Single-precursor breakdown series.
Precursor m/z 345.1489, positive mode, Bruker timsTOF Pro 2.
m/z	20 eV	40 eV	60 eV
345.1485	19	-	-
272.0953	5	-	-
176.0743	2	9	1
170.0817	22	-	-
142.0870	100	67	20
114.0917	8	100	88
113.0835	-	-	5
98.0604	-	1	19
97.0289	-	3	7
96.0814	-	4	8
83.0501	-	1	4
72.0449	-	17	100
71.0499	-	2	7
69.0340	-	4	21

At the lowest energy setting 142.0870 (C7H12NO2+) is the base peak; at the highest, 72.0449 (C3H6NO+) is.
Adduct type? [M+H]+. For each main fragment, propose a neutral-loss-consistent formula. 170.0817 C8H12NO3+, 142.0870 C7H12NO2+, 114.0917 C6H12NO+, 98.0604 C5H8NO+, 72.0449 C3H6NO+, 69.0340 C4H5O+. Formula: C15H24N2O5S. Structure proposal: CN(C)C(=O)C1CCC(C(=O)N(C2CC2)C2CCS(=O)(=O)C2)O1. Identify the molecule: (2S,5R)-N2-cyclopropyl-N2-(1,1-dioxo-1lambda6-thiolan-3-yl)-N5,N5-dimethyloxolane-2,5-dicarboxamide.
